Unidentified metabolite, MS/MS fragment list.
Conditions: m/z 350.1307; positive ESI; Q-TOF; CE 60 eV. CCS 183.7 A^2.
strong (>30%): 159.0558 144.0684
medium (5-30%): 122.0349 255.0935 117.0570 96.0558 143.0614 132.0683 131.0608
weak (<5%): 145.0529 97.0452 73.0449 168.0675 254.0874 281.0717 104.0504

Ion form [M+H]+; neutral M computed as 350.1307 - 1.0073 = 349.1234.
Elemental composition C20H16FN3O2 (+2.2 ppm, RDBE 14), picked from 81 formulas within 10 ppm.
Interpreting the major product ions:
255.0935 C15H12FN2O+, loss of C5H5NO
159.0558 C9H7N2O+, loss of C11H10FNO
144.0684 C9H8N2+, loss of C11H9FNO2
132.0683 C8H8N2+, loss of C12H9FNO2
117.0570 C8H7N+, loss of C12H10FN2O2
These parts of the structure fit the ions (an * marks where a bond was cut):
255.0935 *Nc1ccc(Oc2ccc(F)cc2)c2ccncc12
159.0558 *Nc1ccc(O*)c2ccncc12
144.0684 *Nc1ccc(*)c2ccncc12
Match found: C20H16FN3O2 / N#CCCCC(=O)Nc1ccc(Oc2ccc(F)cc2)c2ccncc12
